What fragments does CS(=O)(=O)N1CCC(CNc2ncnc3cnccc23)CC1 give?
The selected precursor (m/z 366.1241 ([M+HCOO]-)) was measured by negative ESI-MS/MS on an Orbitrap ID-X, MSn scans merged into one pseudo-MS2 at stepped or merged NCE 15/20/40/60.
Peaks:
320.1184:999[C14H18N5O2S-] 242.1410:654[C13H16N5-] 158.0597:61 145.0518:780[C7H5N4-] 118.0411:113 93.9967:119[CH4NO2S-] 78.9857:43[CH3O2S-] 63.9623:26[O2S-]
